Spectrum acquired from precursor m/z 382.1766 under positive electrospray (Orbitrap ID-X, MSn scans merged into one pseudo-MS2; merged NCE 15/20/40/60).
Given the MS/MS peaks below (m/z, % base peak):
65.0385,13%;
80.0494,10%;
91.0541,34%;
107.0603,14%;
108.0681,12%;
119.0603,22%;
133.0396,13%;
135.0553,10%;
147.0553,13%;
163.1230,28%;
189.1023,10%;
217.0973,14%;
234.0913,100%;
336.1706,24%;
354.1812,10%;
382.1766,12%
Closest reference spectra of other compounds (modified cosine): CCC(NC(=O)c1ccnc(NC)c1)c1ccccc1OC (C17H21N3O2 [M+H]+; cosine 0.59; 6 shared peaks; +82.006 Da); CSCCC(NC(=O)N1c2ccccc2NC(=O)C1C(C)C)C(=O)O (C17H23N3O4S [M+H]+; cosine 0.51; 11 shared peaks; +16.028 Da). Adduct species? [M+H]+. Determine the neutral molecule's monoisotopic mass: 381.1689. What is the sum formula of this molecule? C21H23N3O4. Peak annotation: 336.1706 C20H22N3O2+; 163.1230 C10H15N2+; 119.0603 C7H7N2+; 107.0603 C6H7N2+; 91.0541 C7H7+. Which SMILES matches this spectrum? N1(C(=O)NC(Cc2ccccc2)C(=O)O)c2ccccc2NC(=O)C1C(C)C.
